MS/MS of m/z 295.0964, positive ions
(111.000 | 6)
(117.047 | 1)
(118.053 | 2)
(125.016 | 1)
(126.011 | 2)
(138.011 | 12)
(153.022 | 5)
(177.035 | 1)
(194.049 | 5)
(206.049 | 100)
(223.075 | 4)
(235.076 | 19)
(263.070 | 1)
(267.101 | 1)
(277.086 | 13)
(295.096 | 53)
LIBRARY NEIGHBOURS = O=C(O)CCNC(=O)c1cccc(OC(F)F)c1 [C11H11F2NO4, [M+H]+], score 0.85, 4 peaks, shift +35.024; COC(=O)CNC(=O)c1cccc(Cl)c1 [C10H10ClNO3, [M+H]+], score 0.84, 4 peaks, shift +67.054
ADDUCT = [M+H]+
NEUTRAL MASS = 294.0884
FORMULA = C13H15ClN4O2
NEUTRAL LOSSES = H2O (water) to 277.086
SMILES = COCC(=O)NCCc1nc(-c2ccc(Cl)cc2)n[nH]1
INSTRUMENT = Bruker timsTOF Pro 2
COLLISION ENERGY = stepped 20/40/60 eV
CCS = 168.9
